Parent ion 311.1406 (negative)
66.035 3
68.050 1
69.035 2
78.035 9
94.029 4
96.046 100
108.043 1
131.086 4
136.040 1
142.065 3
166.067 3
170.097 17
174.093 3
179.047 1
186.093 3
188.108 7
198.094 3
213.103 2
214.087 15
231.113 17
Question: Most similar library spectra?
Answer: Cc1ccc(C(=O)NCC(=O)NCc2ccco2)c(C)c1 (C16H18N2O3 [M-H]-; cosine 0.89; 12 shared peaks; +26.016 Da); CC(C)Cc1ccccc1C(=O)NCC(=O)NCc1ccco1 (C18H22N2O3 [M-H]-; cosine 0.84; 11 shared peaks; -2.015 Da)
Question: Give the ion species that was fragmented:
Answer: [M-H]-
Question: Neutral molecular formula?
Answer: C18H20N2O3
Question: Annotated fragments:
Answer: 231.113 C13H15N2O2-, 214.087 C13H12NO2-, 188.108 C12H14NO-, 170.097 C12H12N-, 131.086 C10H11-, 96.046 C5H6NO-, 94.029 C5H4NO-, 78.035 C5H4N-
Question: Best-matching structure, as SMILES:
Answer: O=C(CNC(=O)c1ccc2c(c1)CCCC2)NCc1ccco1
Question: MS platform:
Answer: Bruker timsTOF Pro 2
Question: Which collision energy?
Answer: 40 eV
Question: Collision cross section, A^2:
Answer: 183.7
